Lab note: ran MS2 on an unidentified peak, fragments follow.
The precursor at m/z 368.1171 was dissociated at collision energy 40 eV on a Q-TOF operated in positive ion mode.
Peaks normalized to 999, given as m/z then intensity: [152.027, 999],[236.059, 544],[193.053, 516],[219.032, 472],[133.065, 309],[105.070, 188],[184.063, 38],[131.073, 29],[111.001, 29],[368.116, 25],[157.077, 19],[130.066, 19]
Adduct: [M+H]+. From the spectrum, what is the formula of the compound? C20H18ClN3O2. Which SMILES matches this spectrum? Cc1c(C(=O)NC2CCOc3ccccc32)cnn1-c1ccccc1Cl.
